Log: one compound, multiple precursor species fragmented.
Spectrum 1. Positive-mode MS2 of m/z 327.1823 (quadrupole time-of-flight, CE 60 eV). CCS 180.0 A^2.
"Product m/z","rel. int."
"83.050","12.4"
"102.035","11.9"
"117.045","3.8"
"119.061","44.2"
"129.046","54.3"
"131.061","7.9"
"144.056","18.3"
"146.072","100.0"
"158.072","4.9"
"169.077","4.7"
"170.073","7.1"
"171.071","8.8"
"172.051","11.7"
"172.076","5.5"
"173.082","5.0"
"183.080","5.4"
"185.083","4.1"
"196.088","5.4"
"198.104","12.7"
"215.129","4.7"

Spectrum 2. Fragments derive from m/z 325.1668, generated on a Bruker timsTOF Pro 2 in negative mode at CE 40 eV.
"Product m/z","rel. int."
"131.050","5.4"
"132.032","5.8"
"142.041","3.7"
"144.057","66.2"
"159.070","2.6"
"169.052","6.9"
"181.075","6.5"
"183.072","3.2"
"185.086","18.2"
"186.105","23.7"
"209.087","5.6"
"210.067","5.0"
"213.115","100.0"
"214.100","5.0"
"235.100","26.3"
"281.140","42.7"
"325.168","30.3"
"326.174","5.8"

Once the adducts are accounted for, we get 326.1750 from 327.1823 as [M+H]+; 326.1741 from 325.1668 as [M-H]-.
{"formula": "C18H22N4O2", "fragments": "from the [M-H]- precursor, 281.140 C16H17N4O-; 235.100 C14H11N4-; 213.115 C12H13N4-; 186.105 C11H12N3-; 144.057 C8H6N3-", "smiles": "CC1CC(C(=O)Nc2nc3ccccc3nc2N2CCCC2)CO1"}
